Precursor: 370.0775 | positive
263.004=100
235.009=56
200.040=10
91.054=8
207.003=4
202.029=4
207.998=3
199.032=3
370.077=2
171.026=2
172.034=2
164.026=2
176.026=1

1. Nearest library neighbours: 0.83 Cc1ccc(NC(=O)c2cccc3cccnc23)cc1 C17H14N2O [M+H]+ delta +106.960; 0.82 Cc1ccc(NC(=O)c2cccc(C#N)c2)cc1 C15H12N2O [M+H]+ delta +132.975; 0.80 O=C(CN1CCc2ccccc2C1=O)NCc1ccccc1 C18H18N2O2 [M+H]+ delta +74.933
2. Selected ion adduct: [M+H]+
3. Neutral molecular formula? C19H16ClN3OS
4. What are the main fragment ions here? 263.004 C12H8ClN2OS+; 235.009 C11H8ClN2S+; 200.040 C11H8N2S+
5. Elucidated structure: c1cc(-c2ccc(SCC(=O)NCc3ccccc3)nn2)ccc1Cl
6. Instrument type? Orbitrap ID-X
7. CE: merged NCE 15/20/60
